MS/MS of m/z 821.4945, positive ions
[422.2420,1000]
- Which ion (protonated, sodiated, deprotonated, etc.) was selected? [2M+Na]+
- what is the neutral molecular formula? C23H33N3O3
- MS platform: Bruker timsTOF Pro 2
- Collision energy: 40 eV
- CCS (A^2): 278.8
